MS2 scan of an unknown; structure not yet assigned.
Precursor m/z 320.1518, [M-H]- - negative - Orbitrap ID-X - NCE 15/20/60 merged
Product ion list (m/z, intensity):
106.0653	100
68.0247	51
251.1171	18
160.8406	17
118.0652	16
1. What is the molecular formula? C18H19N5O
2. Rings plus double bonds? 12
3. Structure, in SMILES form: Cc1cccc(NC(=O)NC(Cn2nccn2)c2ccccc2)c1
